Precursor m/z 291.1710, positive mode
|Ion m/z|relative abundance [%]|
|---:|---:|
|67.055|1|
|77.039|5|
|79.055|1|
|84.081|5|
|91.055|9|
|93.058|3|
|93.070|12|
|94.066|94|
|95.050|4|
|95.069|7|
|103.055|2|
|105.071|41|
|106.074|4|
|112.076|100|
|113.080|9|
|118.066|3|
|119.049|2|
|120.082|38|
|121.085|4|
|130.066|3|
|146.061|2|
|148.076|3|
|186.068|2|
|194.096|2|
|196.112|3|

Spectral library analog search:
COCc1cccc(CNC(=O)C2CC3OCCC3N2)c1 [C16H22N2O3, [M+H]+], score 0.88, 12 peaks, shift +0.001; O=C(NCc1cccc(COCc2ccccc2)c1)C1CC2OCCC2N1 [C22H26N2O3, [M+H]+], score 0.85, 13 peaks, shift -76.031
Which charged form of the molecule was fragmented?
[M+H]+
MolecularFormula:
C16H22N2O3
Fragmentation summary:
120.082 C8H10N+, 112.076 C6H10NO+, 105.071 C8H9+, 94.066 C6H8N+, 93.070 C7H9+, 91.055 C7H7+, 84.081 C5H10N+, 77.039 C6H5+
Loss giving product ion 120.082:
C8H13NO3
Which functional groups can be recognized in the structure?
amide, methoxy, secondary amine, benzene ring, pyrrolidine
Tentative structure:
COCc1ccccc1CNC(=O)C1CC2OCCC2N1
Name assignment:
rac-(3aR,5R,6aR)-N-{[2-(methoxymethyl)phenyl]methyl}-hexahydro-2H-furo[3,2-b]pyrrole-5-carboxamide
Which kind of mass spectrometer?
Bruker timsTOF Pro 2
Energy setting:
40 eV
CCS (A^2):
167.2
